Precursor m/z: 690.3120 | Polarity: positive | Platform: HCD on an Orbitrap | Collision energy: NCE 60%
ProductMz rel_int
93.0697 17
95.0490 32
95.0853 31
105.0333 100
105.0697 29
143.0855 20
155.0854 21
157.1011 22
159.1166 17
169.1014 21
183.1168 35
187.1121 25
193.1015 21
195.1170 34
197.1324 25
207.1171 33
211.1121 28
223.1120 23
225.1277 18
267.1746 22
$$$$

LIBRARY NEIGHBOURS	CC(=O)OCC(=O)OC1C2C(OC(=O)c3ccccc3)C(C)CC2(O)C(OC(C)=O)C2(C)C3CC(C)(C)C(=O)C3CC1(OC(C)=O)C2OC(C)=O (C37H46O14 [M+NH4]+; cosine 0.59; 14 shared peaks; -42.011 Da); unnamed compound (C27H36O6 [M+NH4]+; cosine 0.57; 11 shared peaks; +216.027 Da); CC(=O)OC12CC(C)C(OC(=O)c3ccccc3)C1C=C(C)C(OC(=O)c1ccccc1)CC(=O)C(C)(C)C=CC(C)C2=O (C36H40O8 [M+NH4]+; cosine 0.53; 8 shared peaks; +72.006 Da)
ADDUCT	[M+NH4]+
FORMULA	C35H44O13
FRAGMENTS	187.1121 C13H15O+; 105.0697 C8H9+; 105.0333 C7H5O+; 95.0853 C7H11+; 95.0490 C6H7O+
CLASS	Lipids and lipid-like molecules > Prenol lipids > Diterpenoids
NP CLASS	Terpenoids > Diterpenoids > Segetane diterpenoids
SMILES	CC(=O)OC1C2(O)CC(C)C(OC(=O)c3ccccc3)C2C(OC(=O)CO)C2(OC(C)=O)CC3C(=O)C(C)(C)CC3C1(C)C2OC(C)=O
MAIN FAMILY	Euphorbiaceae
